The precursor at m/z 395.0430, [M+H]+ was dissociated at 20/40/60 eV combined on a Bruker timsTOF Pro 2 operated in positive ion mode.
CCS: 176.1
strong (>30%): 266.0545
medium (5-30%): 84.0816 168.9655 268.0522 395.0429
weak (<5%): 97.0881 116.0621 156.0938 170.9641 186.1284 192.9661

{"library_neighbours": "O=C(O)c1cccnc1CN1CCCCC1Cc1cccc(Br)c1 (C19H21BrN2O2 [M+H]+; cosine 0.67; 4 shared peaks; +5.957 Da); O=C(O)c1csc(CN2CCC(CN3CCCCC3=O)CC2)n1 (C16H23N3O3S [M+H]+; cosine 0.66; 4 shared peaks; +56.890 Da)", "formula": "C17H19BrN2O2S", "precursor_ion": "C17H20BrN2O2S+", "diagnostic_ions": "84.0816 = tetrahydropyridinium (piperidine type)", "name": "2-({2-[(3-bromophenyl)methyl]piperidin-1-yl}methyl)-1,3-thiazole-4-carboxylic acid", "smiles": "C1(Cc2cccc(Br)c2)CCCCN1Cc1nc(C(=O)O)cs1"}
